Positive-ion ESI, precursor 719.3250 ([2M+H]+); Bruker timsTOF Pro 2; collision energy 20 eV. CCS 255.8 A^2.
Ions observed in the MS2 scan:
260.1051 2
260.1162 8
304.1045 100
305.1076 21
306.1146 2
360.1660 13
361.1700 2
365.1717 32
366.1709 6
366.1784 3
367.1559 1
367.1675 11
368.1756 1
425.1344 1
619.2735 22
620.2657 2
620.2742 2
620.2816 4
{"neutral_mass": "359.1594", "formula": "C17H21N5O4", "precursor_ion": "C34H43N10O8+", "groups": "carbamate; benzene ring; imidazole", "smiles": "CC(C)(C)OC(=O)NC(C)(C)c1noc(-c2cccc3[nH]c(=O)[nH]c23)n1", "name": "tert-butyl N-{2-[5-(2-oxo-2,3-dihydro-1H-1,3-benzodiazol-4-yl)-1,2,4-oxadiazol-3-yl]propan-2-yl}carbamate"}
